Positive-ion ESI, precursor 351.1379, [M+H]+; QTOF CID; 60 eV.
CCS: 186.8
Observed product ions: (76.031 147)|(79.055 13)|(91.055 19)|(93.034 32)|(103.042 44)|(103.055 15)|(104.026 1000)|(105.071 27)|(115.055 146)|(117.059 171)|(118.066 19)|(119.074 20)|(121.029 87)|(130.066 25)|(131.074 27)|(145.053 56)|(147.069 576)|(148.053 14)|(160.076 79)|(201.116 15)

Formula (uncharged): C17H22N2O4S
Give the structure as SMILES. O=C(c1ccc(S(=O)(=O)NC2CC2)cc1)N1CCOCC1C1CC1
